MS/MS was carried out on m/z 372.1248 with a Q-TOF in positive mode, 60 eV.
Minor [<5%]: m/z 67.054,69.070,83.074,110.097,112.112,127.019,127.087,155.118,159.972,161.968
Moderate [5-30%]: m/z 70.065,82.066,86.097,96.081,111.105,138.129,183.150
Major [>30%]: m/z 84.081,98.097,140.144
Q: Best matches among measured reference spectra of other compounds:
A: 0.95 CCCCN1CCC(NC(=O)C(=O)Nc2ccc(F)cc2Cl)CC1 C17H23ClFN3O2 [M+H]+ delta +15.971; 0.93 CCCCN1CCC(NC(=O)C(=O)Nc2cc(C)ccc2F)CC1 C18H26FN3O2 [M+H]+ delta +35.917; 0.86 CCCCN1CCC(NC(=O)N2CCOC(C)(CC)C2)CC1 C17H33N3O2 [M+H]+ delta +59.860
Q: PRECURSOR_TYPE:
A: [M+H]+
Q: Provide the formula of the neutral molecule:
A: C17H23Cl2N3O2
Q: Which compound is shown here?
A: N-(1-butylpiperidin-4-yl)-N'-(2,4-dichlorophenyl)ethanediamide
Q: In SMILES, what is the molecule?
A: CCCCN1CCC(NC(=O)C(=O)Nc2ccc(Cl)cc2Cl)CC1
